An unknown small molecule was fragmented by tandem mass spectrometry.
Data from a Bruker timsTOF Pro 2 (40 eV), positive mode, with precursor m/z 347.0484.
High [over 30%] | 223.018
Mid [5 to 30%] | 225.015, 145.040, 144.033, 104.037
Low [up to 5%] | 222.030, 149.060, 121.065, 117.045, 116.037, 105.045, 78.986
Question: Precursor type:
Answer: [M+H]+
Question: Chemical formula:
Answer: C11H14N4O5S2
Question: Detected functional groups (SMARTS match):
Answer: amide, sulfonamide, pyridine, imidazole
Question: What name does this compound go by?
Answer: 3-methanesulfonyl-N-(2-sulfamoylethyl)imidazo[1,5-a]pyridine-1-carboxamide
Question: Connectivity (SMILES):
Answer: O=S(C)(=O)c1nc(C(=O)NCCS(N)(=O)=O)c2ccccn12
